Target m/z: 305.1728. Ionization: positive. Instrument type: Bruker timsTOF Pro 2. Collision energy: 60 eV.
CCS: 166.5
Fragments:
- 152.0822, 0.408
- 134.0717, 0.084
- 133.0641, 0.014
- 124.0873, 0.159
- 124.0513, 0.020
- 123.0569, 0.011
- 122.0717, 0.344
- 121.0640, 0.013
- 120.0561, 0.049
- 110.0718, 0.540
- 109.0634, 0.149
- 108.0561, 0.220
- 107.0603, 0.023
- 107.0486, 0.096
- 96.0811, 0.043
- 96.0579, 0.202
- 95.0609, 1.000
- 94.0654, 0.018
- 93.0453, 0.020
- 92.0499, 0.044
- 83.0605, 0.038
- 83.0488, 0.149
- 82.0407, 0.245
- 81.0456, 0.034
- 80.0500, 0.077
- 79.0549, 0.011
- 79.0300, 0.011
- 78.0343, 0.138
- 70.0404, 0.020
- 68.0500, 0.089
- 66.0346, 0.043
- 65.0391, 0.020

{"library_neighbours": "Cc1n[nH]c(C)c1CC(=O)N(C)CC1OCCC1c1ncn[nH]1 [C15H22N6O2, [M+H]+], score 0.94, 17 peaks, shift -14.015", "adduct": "[M+H]+", "neutral_mass": "304.1648", "candidate_formulas": "C14H20N6O2 (+2.5 ppm), C18H24O4 (-6.4 ppm), C16H29ClOS (+9.1 ppm); 23 CHNOPSFCl formulas within 10 ppm", "formula": "C14H20N6O2", "rdbe": "8", "smiles": "Cc1ccnn1CC(=O)N(C)CC1OCCC1c1ncn[nH]1"}
